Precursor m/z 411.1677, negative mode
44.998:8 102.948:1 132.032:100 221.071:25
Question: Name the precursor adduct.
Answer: [M+HCOO]-
Question: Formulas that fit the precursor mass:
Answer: C12H24ClFN8O2 (+0.1 ppm), C20H22N4O3 (+0.8 ppm), C20H30O2S2 (+2.1 ppm), C16H30O7S (-4.7 ppm); 33 CHNOPSFCl formulas within 5 ppm
Question: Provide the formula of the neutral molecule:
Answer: C20H22N4O3
Question: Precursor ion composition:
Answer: C21H23N4O5-
Question: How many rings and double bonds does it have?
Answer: 12
Question: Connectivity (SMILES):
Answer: O=C(NCc1ccccc1)Nc1ccc2onc(CN3CCOCC3)c2c1
Question: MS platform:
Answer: Orbitrap ID-X
Question: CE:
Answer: 60% (normalized)
